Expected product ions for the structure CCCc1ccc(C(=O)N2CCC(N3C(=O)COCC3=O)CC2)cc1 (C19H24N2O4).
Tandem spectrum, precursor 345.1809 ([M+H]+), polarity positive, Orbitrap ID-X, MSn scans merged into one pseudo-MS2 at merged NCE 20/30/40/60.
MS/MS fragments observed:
strong (30-100%): 91.054 [C7H7+], 147.080 [C10H11O+], 345.180 [C19H25N2O4+]. medium (5-30%): 65.038 [C5H5+], 95.049 [C6H7O+], 117.070 [C9H9+], 137.096, 147.091. weak (0-5%): 79.054 [C6H7+], 90.046 [C7H6+], 103.054 [C8H7+], 115.054 [C9H7+].
